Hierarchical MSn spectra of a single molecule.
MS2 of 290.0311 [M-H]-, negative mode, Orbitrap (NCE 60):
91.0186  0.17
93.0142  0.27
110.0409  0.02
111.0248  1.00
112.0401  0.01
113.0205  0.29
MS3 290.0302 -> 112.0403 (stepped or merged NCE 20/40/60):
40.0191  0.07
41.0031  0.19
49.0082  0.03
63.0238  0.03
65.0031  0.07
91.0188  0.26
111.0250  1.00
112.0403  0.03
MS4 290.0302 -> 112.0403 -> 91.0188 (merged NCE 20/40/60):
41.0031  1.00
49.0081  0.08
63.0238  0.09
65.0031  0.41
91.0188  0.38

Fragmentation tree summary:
C11H10F2NO4S- -(C6H4F2O2S)-> C5H6NO2-
{"formula": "C11H11F2NO4S", "smiles": "O=C(O)C1CCCN1S(=O)(=O)c1c(F)cccc1F", "name": "(2R)-1-(2,6-difluorobenzenesulfonyl)pyrrolidine-2-carboxylic acid"}
